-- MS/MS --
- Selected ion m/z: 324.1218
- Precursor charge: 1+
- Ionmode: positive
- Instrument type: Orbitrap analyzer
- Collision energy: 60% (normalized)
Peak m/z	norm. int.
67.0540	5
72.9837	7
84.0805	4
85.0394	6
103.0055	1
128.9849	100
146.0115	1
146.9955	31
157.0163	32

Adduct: [M+H]+. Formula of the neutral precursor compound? C14H18ClN5O2. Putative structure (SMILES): CCn1ncc(Cl)c1C(=O)NC1CCCC1Oc1cn[nH]c1.
